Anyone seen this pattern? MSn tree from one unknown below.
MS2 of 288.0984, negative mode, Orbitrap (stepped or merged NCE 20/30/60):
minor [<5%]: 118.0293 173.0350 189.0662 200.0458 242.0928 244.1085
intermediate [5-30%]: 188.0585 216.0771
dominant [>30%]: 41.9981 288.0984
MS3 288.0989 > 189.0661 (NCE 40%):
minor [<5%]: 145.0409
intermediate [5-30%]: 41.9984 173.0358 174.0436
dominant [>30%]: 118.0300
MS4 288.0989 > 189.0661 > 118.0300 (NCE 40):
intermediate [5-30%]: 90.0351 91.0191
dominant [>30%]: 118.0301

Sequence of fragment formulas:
C14H14N3O4- -(C4H5NO2)-> C10H9N2O2-
1. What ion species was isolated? [M-H]-
2. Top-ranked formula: C14H15N3O4
3. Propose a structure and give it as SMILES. COc1cccc(-c2noc(N3CCCC3C(=O)O)n2)c1
